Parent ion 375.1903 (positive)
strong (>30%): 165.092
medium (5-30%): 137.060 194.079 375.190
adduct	[M+H]+
formula	C18H25F3N2O3
fragments	194.079 C8H11F3NO+
smiles	CCOc1ccc(CNC(=O)C2CCN(CC(F)(F)F)CC2)cc1OC
instrument	Bruker timsTOF Pro 2
collision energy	20 eV
ccs	190.9
